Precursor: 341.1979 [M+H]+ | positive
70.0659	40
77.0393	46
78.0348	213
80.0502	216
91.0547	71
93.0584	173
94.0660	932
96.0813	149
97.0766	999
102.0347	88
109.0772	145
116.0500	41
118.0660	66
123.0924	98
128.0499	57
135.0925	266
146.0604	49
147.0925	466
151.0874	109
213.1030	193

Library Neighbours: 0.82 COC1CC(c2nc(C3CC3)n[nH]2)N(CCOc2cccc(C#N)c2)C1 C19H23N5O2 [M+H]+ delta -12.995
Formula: C19H24N4O2
Smiles: COC1CC(c2nc(C)c(C)[nH]2)N(CCOc2ccc(C#N)cc2)C1
Instrument: Bruker timsTOF Pro 2
Collision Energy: 60 eV
Ccs: 184.7
